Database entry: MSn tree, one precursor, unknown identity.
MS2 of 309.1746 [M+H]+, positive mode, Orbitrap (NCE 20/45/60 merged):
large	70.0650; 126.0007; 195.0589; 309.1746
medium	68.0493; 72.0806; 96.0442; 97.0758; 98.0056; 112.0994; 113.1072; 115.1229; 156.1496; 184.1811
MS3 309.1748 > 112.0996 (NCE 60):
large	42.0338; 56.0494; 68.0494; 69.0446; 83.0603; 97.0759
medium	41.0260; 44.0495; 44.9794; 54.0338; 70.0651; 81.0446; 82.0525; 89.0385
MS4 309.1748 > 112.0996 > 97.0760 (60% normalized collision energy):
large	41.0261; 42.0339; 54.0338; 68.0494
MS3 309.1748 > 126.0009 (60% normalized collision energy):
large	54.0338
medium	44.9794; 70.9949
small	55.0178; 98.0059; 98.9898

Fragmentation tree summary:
C15H25N4OS+ -(C9H13N2OS)-> C6H12N2+ -(CH3)-> C5H9N2+
C15H25N4OS+ -(C10H21N3)-> C5H4NOS+
FORMULA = C15H24N4OS
SMILES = CCN1CCN(C2CCN(C(=O)Cc3cncs3)C2)CC1
